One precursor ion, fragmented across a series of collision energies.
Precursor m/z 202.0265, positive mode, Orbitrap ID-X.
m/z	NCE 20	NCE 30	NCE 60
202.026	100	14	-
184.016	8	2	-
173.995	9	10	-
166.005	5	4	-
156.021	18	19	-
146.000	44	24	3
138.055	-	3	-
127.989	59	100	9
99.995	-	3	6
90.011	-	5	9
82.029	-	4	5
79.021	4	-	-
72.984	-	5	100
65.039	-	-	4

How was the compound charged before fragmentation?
[M+H]+
Write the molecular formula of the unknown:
C8H8ClNO3
Proposed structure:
CCOc1ccc(Cl)c(C(=O)O)n1
